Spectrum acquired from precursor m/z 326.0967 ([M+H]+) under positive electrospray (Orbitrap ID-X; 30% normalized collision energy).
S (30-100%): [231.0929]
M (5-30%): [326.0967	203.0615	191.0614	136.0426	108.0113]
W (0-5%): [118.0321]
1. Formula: C14H16FN3O3S
2. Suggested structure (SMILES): CS(=O)(=O)NCCCn1nc(-c2ccc(F)cc2)ccc1=O
